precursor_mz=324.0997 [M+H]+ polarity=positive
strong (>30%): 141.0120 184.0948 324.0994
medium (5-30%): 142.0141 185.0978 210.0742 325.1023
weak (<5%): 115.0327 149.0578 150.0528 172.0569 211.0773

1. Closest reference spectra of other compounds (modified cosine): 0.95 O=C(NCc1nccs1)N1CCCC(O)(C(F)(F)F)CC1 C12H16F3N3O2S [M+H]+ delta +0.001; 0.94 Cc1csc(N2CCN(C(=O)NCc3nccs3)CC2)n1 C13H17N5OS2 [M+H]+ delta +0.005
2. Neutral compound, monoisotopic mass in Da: 323.0915
3. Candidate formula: C12H16F3N3O2S
4. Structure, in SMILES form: Cc1cnc(NC(=O)N2CCC(C(O)C(F)(F)F)CC2)s1
5. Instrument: Bruker timsTOF Pro 2
6. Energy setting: 20 eV
7. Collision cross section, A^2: 172.2
